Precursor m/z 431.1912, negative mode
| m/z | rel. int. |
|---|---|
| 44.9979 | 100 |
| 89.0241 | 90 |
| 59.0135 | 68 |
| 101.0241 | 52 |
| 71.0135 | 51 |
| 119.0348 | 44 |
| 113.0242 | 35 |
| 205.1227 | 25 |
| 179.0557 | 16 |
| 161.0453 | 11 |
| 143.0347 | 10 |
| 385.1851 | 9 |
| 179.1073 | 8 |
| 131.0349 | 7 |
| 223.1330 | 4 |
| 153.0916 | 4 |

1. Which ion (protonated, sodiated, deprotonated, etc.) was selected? [M+HCOO]-
2. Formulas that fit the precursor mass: C16H36ClN2O2PS (+1.6 ppm), C13H23FN10O3 (-2.2 ppm), C19H30O8 (-2.8 ppm); 38 CHNOPSFCl formulas within 5 ppm
3. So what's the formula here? C19H30O8
4. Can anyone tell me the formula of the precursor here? C20H31O10-
5. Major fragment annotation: 205.1227 C13H17O2-, 119.0348 C4H7O4-, 113.0242 C5H5O3-, 101.0241 C4H5O3-, 89.0241 C3H5O3-, 71.0135 C3H3O2-, 59.0135 C2H3O2-, 44.9979 CHO2-
6. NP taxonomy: Terpenoids / Apocarotenoids
7. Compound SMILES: CC1=CC(=O)CC(C)(C)C1C=CC(CO)OC1OC(CO)C(O)C(O)C1O
8. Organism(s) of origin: Opuntia ficus-indica
9. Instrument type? Orbitrap ID-X
10. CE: 30% (normalized)
